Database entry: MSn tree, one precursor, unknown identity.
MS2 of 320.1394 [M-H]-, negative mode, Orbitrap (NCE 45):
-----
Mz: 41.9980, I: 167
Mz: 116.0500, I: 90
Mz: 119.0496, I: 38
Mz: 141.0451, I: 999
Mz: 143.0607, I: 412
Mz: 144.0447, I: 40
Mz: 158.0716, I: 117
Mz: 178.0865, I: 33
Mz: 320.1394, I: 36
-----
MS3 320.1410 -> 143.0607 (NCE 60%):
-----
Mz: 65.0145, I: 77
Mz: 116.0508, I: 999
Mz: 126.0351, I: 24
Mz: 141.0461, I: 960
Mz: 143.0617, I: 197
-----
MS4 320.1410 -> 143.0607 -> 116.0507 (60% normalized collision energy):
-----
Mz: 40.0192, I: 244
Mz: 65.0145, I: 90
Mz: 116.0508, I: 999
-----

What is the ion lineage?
C19H18N3O2- -(C10H11NO2)-> C9H7N2- -(CHN)-> C8H6N-
Formula	C19H19N3O2
Smiles	COc1ccc(CCC(=O)NN=Cc2c[nH]c3ccccc23)cc1
